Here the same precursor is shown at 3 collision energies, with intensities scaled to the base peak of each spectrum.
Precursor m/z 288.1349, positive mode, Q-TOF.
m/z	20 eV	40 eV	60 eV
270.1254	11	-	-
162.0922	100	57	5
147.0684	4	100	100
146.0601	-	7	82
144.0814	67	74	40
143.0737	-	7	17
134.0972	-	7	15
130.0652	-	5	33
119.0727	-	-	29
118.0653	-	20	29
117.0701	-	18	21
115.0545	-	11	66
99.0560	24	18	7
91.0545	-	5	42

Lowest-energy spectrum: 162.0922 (C10H12NO+) on top. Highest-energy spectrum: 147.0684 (C9H9NO+) on top.
Which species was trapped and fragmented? [M+H]+. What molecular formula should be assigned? C15H17N3O3. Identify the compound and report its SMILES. OC1Cc2cccc(NCC(=O)Nc3cc(C)on3)c2C1.
